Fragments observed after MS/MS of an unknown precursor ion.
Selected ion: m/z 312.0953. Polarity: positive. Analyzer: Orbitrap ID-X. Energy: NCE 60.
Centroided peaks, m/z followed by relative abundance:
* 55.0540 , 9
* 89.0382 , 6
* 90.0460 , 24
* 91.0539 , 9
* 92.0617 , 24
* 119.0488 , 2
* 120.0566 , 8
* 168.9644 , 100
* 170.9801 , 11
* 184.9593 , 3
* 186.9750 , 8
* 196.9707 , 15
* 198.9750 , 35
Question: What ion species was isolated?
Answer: [M+H]+
Question: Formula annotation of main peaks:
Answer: 198.9750 C8H8BrO+; 168.9644 C7H6Br+; 90.0460 C7H6+
Question: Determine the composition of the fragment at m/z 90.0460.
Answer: C7H6+
Question: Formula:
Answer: C15H22BrNO
Question: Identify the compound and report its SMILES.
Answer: COc1ccc(Br)cc1CNC1CCCCC1C
Question: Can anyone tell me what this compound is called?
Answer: N-(5-bromo-2-methoxybenzyl)-2-methylcyclohexanamine
